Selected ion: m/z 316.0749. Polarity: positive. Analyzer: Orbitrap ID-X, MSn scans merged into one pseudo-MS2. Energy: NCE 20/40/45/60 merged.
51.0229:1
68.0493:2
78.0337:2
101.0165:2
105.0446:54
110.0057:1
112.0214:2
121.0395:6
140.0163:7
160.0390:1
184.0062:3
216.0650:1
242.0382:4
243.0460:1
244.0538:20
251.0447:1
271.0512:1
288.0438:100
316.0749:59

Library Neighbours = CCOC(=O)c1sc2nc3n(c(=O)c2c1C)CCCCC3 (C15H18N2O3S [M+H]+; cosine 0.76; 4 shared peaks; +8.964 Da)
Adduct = [M+H]+
Formula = C15H13N3O3S
Precursor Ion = C15H14N3O3S+
Groups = ester; pyridine; thiophene; pyrimidine
Smiles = CCOC(=O)c1sc2nc(-c3ccncc3)[nH]c(=O)c2c1C
